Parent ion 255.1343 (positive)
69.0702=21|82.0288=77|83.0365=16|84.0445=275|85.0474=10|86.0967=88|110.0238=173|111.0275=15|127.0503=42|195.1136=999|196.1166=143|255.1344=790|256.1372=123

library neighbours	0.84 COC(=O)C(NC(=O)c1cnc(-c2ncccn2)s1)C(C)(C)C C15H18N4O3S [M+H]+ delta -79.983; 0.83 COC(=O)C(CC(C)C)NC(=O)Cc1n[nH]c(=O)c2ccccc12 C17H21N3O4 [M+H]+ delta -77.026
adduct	[M+H]+
formula	C12H18N2O4
fragments	195.1136 C10H15N2O2+; 127.0503 C5H7N2O2+; 110.0238 C5H4NO2+; 86.0967 C5H12N+; 84.0445 C4H6NO+; 82.0288 C4H4NO+
smiles	COC(=O)C(NC(=O)c1ocnc1C)C(C)(C)C
instrument	Bruker timsTOF Pro 2
collision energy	stepped 20/40/60 eV
ccs	166.8
